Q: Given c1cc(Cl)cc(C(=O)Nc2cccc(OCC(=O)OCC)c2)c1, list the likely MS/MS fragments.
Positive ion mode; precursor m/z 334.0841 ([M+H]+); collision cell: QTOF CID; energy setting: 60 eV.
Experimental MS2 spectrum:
m/z	Abundance
74.015	4
75.023	13
111.000	100
138.995	33
Collision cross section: 179.9
